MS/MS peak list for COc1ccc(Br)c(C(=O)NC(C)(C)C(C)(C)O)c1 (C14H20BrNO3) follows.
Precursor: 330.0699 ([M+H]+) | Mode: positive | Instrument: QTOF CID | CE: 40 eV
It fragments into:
| m/z | rel. int. |
|---|---|
| 78.0467 | 4 |
| 83.0860 | 8 |
| 108.0576 | 34 |
| 151.0628 | 3 |
| 154.9492 | 6 |
| 169.9370 | 7 |
| 171.9523 | 28 |
| 184.9605 | 25 |
| 186.9757 | 31 |
| 212.9553 | 100 |
| 229.9820 | 41 |
